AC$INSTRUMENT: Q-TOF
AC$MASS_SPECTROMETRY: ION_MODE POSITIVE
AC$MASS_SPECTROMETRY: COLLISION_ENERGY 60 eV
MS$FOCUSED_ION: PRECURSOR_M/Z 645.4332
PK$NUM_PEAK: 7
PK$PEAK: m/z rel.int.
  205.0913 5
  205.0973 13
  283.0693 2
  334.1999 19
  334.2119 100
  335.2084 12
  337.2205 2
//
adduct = [2M+Na]+
formula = C16H29N3O3
fragments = 205.0973 C11H13N2O2+
smiles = N(CC1CCCN(C(C)=O)C1)C(=O)NC1CCC(CO)CC1
